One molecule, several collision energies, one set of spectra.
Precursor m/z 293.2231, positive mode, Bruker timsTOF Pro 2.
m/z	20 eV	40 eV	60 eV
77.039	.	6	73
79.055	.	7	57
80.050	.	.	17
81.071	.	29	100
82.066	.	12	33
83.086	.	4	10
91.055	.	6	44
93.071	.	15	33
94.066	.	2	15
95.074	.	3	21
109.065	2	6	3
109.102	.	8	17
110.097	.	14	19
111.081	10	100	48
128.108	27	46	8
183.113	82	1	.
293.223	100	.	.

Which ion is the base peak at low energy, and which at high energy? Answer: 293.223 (C17H29N2O2+) and 81.071 (C6H9+), respectively.
Q: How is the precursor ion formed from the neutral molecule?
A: [M+H]+
Q: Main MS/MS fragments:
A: 183.113 C9H15N2O2+, 128.108 C7H14NO+, 111.081 C7H11O+, 110.097 C7H12N+, 109.102 C8H13+, 95.074 C6H9N+, 94.066 C6H8N+, 93.071 C7H9+
Q: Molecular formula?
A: C17H28N2O2
Q: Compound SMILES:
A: CC(C)(CNC(=O)NC1CC12CCOCC2)C1=CCCC1
